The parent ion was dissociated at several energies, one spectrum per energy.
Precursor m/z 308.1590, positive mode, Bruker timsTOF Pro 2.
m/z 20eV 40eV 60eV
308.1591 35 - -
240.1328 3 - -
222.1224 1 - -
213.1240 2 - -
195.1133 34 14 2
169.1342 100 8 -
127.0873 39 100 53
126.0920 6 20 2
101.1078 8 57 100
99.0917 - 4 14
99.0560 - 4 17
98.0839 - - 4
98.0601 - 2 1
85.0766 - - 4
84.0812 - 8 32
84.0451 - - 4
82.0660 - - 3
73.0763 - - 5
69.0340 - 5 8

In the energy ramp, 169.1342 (C9H17N2O+) starts as the base peak and 101.1078 (C5H13N2+) ends as it.
Question: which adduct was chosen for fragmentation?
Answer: [M+H]+
Question: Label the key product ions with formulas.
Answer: 195.1133 C10H15N2O2+; 169.1342 C9H17N2O+; 127.0873 C6H11N2O+; 126.0920 C7H12NO+; 101.1078 C5H13N2+; 99.0917 C5H11N2+; 99.0560 C4H7N2O+; 84.0812 C5H10N+
Question: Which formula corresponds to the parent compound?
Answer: C13H20F3N3O2
Question: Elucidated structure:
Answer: O=C(NCCC(F)(F)F)N1CCCN(C(=O)C2CC2)CC1
